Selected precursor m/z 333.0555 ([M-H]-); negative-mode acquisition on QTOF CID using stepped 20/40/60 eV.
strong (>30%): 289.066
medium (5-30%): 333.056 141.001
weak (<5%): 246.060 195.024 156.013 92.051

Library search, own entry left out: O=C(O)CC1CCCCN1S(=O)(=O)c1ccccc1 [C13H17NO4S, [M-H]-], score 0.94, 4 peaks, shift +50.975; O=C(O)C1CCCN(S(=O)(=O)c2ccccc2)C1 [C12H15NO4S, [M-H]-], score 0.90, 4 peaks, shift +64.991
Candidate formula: C15H14N2O5S
What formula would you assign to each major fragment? 289.066 C14H13N2O3S-, 156.013 C6H6NO2S-, 141.001 C6H5O2S-
Total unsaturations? 10
Identify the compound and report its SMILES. c1(S(=O)(=O)NCc2cccc(C(N)=O)c2)ccc(C(=O)O)cc1
Name: 4-{[(3-carbamoylphenyl)methyl]sulfamoyl}benzoic acid
